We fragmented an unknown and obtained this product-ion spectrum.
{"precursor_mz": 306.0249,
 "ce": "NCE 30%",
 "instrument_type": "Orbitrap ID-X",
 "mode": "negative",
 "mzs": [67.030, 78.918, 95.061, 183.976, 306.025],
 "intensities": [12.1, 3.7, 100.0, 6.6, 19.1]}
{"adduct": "[M-H]-", "precursor_ion": "C13H13BrN3O-", "diagnostic_ions": "78.918 = bromide", "formula": "C13H14BrN3O", "rdbe": "8", "groups": "amide, benzene ring, pyrazole, aryl bromide", "smiles": "CCn1cc(C(=O)Nc2ccc(Br)c(C)c2)cn1"}
